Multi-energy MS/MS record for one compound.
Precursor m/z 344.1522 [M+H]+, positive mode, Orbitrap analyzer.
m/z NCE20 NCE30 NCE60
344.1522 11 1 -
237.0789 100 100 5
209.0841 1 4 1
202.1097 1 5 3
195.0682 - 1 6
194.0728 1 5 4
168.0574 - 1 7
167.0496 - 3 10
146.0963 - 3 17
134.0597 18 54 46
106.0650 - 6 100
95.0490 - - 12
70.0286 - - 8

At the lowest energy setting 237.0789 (C12H14ClN2O+) is the base peak; at the highest, 106.0650 (C7H8N+) is.
{"fragments": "237.0789 C12H14ClN2O+, 146.0963 C10H12N+, 134.0597 C8H8NO+, 106.0650 C7H8N+", "formula": "C19H22ClN3O", "smiles": "Cc1ccc(N2CCN(C(=O)N(C)c3ccccc3)CC2)cc1Cl"}
